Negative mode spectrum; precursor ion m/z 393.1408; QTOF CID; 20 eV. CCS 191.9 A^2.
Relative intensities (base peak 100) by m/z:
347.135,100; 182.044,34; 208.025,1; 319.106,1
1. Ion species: [M+HCOO]-
2. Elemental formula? C17H21FN4OS
3. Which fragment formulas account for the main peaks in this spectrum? 347.135 C17H20FN4OS-, 182.044 C9H9FNS-
4. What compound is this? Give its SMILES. Cc1[nH]ncc1CCCNC(=O)NC1CCSc2c(F)cccc21
